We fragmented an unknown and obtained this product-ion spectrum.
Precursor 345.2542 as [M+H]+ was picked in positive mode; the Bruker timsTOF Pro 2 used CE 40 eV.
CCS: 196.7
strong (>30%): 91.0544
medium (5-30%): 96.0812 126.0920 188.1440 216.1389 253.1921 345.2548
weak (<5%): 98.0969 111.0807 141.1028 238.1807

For [M+H]+ the neutral molecule weighs 345.2542 - 1.0073 = 344.2469.
10 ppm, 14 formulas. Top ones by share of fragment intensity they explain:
C21H32N2O2 +1.6 ppm, 100%
C14H29FN8O +6.1 ppm, 84%
C17H28N8 +9.4 ppm, 83%
The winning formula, C21H32N2O2, shows a +1.6 ppm deviation and RDBE 7.
MS2 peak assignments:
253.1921 C14H25N2O2+, loss of toluene (C7H8)
216.1389 C14H18NO+, loss of C7H15NO
188.1440 C13H18N+, loss of C8H15NO2
126.0920 C7H12NO+, loss of C14H21NO
111.0807 C7H11O+, loss of C14H22N2O
96.0812 C6H10N+, loss of C15H23NO2
91.0544 C7H7+, loss of C14H26N2O2; benzyl/tropylium
Here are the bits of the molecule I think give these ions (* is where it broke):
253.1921 *N1CCC(C)(C(=O)NC2CC(C)OC(C)C2)CC1
216.1389 *C(=O)C1(C)CCN(Cc2ccccc2)CC1
188.1440 *C1(C)CCN(Cc2ccccc2)CC1
126.0920 *NC1CC(C)OC(C)C1
The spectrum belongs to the C21H32N2O2 compound CC1CC(NC(=O)C2(C)CCN(Cc3ccccc3)CC2)CC(C)O1.
